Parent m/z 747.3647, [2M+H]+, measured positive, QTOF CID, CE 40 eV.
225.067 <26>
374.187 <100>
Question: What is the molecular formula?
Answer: C23H23N3O2
Question: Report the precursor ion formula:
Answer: C46H47N6O4+
Question: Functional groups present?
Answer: amide; benzene ring; pyridine
Question: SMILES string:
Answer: CCCCN(C(=O)c1cccc(NC(=O)c2ccncc2)c1)c1ccccc1
